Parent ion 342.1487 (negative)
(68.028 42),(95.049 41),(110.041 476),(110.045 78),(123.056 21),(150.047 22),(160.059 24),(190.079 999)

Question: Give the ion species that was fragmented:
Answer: [M-H]-
Question: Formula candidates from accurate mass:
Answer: C16H18FN7O (+0.8 ppm), C16H26NO5P (+3.3 ppm), C13H30NO5PS (-6.6 ppm); 51 CHNOPSFCl formulas within 10 ppm
Question: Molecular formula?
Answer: C16H18FN7O
Question: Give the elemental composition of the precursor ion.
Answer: C16H17FN7O-
Question: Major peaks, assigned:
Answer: 190.079 C10H9FN3-
Question: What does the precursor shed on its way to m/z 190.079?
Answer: C6H8N4O
Question: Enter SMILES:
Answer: Cc1cc(NC(=O)NCCCn2ccnn2)nn1-c1cccc(F)c1
Question: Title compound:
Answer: 3-[1-(3-fluorophenyl)-5-methyl-1H-pyrazol-3-yl]-1-[3-(1H-1,2,3-triazol-1-yl)propyl]urea
Question: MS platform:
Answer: Bruker timsTOF Pro 2
Question: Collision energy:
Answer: 40 eV
Question: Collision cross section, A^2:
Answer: 186.1
